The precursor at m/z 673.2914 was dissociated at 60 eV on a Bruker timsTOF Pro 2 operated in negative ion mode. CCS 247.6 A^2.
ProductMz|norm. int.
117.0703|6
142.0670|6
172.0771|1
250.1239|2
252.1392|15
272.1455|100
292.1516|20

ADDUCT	[2M-H]-
NEUTRAL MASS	337.1489
FORMULA	C18H21F2NO3
SMILES	O=C(C1CCC(F)(F)CC1)N1CCC(C(=O)O)(c2ccccc2)C1
